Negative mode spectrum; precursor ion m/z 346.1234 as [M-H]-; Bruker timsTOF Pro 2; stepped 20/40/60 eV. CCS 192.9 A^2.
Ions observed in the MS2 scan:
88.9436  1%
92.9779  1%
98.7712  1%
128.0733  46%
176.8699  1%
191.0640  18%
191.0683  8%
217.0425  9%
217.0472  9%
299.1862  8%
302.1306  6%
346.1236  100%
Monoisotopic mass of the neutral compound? 347.1304
Anyone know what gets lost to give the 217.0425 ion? C6H11NO2
Anyone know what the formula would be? C17H21N3O3S
How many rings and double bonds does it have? 9
Name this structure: 1-{2-[(3-cyano-4,5,6-trimethylpyridin-2-yl)sulfanyl]acetyl}piperidine-4-carboxylic acid
Structure, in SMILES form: Cc1nc(SCC(=O)N2CCC(C(=O)O)CC2)c(C#N)c(C)c1C
